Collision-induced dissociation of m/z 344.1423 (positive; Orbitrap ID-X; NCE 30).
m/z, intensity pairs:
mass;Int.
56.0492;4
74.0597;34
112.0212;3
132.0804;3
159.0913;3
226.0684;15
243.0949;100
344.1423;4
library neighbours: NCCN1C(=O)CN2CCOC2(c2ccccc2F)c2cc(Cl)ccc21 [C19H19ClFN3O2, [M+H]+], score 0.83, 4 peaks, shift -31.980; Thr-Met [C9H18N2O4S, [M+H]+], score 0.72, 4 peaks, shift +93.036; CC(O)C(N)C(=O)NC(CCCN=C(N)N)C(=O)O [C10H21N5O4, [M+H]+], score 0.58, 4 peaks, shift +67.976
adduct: [M+H]+
candidate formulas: C18H21N3O2S (-1.2 ppm), C11H21N9S2 (-3.2 ppm), C11H18FN9OS (+3.3 ppm); 28 CHNOPSFCl formulas within 5 ppm
formula: C18H21N3O2S
smiles: Cc1ccc(C2=NN(C(=O)CNCCO)C(c3cccs3)C2)cc1
